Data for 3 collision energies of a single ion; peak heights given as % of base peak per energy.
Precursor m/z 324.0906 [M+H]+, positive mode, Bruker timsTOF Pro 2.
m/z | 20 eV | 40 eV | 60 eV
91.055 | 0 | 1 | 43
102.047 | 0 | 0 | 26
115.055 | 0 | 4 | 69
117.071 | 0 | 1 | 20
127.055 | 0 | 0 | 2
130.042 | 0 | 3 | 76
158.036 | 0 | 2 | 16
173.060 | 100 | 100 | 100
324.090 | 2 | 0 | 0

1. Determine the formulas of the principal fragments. 173.060 C11H9O2+; 158.036 C10H6O2+; 130.042 C9H6O+; 117.071 C9H9+; 115.055 C9H7+; 102.047 C8H6+; 91.055 C7H7+
2. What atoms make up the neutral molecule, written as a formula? C15H17NO5S
3. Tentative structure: CCc1ccc2occ(C(=O)NC3CS(=O)(=O)CC3O)c2c1
